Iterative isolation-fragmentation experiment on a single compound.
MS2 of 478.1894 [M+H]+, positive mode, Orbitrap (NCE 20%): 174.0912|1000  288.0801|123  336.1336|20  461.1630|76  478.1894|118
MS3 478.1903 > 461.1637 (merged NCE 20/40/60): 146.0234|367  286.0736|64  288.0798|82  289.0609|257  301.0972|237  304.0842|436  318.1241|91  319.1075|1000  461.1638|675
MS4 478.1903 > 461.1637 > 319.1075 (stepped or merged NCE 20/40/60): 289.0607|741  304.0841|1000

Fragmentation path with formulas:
C25H28N5O3S+ -(H3N)-> C25H25N4O3S+ -(C6H10N2S)-> C19H15N2O3+
- Neutral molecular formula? C25H27N5O3S
- SMILES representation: COc1ccc2[nH]cc(CCNC(=O)c3cccc(NC(=O)c4nnc(CC(C)C)s4)c3)c2c1
- Compound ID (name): N-(3-{[2-(5-METHOXY-1H-INDOL-3-YL)ETHYL]CARBAMOYL}PHENYL)-5-(2-METHYLPROPYL)-1,3,4-THIADIAZOLE-2-CARBOXAMIDE
